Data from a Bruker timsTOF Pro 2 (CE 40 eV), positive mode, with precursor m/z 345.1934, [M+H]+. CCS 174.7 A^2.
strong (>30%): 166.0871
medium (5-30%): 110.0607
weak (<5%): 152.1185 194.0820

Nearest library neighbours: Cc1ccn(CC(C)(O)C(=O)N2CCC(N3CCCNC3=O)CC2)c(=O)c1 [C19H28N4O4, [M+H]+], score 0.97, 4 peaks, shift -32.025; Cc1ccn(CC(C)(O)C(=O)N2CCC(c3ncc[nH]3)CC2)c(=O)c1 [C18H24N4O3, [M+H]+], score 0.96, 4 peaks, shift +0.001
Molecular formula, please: C18H24N4O3
From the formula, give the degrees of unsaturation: 9
Predicted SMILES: Cc1ccn(CC(C)(O)C(=O)N2CCC(c3ccn[nH]3)CC2)c(=O)c1
